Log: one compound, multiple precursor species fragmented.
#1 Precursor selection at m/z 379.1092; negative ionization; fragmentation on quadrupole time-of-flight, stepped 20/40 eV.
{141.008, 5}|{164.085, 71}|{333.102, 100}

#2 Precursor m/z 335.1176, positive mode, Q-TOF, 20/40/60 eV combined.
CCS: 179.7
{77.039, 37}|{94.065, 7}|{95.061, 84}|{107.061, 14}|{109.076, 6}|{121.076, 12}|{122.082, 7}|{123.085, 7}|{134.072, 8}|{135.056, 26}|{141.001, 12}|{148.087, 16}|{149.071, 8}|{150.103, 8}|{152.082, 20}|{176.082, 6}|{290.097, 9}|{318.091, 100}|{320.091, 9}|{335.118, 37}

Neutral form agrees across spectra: 334.1110 from 379.1092 as [M+HCOO]-, 334.1103 from 335.1176 as [M+H]+.
Q: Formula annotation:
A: C15H18N4O3S
Q: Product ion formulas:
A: from the [M+HCOO]- precursor, 333.102 C15H17N4O3S-
Q: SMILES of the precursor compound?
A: Cn1cc(C2CN(S(=O)(=O)c3ccccc3)CC2C(N)=O)cn1
